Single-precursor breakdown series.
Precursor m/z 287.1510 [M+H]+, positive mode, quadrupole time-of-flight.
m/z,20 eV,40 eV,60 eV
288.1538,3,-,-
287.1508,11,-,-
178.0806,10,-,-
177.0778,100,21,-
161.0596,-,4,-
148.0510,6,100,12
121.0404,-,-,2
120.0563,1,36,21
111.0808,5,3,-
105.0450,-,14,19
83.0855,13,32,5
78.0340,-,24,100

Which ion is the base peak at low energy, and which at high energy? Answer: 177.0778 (C8H9N4O+) and 78.0340 (C5H4N+), respectively.
Top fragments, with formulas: 177.0778 C8H9N4O+, 148.0510 C7H6N3O+, 120.0563 C6H6N3+, 83.0855 C6H11+, 78.0340 C5H4N+. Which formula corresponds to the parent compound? C15H18N4O2. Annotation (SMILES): CC1(C)CC(C(=O)NCc2nc(-c3ccccn3)no2)C1.
